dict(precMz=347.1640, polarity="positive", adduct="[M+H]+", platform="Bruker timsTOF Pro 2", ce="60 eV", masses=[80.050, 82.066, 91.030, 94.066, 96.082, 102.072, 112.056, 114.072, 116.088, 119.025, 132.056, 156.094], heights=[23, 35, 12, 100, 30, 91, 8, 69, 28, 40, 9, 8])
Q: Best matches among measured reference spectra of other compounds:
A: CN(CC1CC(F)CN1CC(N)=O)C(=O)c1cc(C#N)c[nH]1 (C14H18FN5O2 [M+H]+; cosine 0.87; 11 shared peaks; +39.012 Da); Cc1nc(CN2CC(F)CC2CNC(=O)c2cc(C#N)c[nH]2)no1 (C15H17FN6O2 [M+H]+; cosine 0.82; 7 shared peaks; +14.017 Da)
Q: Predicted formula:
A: C16H19FN6O2
Q: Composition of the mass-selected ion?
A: C16H20FN6O2+
Q: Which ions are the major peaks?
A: 119.025 C6H3N2O+; 114.072 C6H9FN+; 102.072 C5H9FN+
Q: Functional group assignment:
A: amide, tertiary amine, nitrile, pyrrolidine
Q: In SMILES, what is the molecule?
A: Cc1nc(CN2CC(F)CC2CN(C)C(=O)c2cc(C#N)c[nH]2)no1
